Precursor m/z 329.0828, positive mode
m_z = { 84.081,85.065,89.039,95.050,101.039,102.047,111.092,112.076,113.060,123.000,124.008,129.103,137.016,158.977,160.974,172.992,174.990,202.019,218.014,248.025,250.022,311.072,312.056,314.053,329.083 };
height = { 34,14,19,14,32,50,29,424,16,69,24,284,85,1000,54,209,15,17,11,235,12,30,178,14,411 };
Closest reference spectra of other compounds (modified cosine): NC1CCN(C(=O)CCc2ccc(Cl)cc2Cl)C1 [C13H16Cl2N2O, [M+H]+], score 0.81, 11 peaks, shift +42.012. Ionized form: [M+H]+. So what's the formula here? C15H18Cl2N2O2. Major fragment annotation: 312.056 C15H16Cl2NO2+, 172.992 C8H7Cl2+, 158.977 C7H5Cl2+, 129.103 C6H13N2O+, 112.076 C6H10NO+. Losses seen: H3N (ammonia) to 312.056. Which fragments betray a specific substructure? 84.081 = tetrahydropyridinium (piperidine type). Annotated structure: CC1NC(=O)CCC1NC(=O)CCc1ccc(Cl)cc1Cl. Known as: 3-(2,4-dichlorophenyl)-N-(2-methyl-6-oxopiperidin-3-yl)propanamide. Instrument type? Bruker timsTOF Pro 2. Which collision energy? stepped 20/40/60 eV. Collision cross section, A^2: 168.2.
